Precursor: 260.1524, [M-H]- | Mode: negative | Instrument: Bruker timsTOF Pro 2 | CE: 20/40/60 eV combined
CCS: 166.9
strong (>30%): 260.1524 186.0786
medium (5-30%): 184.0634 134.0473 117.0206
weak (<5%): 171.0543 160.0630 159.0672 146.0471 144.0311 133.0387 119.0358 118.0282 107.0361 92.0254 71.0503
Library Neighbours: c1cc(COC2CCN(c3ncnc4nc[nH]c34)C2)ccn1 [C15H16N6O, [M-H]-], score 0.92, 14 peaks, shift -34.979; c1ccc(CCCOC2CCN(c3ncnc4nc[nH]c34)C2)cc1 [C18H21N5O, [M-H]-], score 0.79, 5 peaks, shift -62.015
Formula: C13H19N5O
Precursor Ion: C13H18N5O-
Smiles: CC(C)COC1CCN(c2ncnc3nc[nH]c23)C1
Name: 6-[3-(2-methylpropoxy)pyrrolidin-1-yl]-7H-purine
